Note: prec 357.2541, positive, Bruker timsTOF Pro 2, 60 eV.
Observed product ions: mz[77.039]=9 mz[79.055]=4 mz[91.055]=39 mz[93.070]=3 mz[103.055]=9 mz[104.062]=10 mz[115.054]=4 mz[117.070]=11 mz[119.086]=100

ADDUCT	[M+H]+
PRECURSOR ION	C22H33N2O2+
FRAGMENTS	119.086 C9H11+; 117.070 C9H9+; 104.062 C8H8+; 103.055 C8H7+; 91.055 C7H7+
FORMULA	C22H32N2O2
SMILES	COC1(CC(=O)N2CC3(CCN(Cc4cc(C)cc(C)c4)C3)C2)CCC1
